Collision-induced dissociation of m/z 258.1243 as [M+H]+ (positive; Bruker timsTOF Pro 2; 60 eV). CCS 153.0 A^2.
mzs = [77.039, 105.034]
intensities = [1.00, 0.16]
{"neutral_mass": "257.1164", "formula": "C14H15N3O2", "rdbe": "9", "smiles": "O=C(c1ccccc1)N1CCCC(c2ncon2)C1"}
